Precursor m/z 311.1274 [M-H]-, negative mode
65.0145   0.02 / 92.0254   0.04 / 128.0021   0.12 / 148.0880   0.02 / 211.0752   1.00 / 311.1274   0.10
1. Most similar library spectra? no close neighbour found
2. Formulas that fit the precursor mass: C14H20F4O3 (-0.6 ppm), C12H25FN2O2S2 (+1.7 ppm), C14H21ClN4O2 (-2.0 ppm), C11H21FN2O7 (+4.5 ppm); 20 CHNOPSFCl formulas within 5 ppm
3. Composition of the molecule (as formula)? C14H21ClN4O2
4. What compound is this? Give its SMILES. CC(C)(C)OC(=O)N1CCC(Nc2cc(Cl)ncn2)CC1
5. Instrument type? Orbitrap ID-X, MSn scans merged into one pseudo-MS2
6. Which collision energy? merged NCE 20/40/45/60
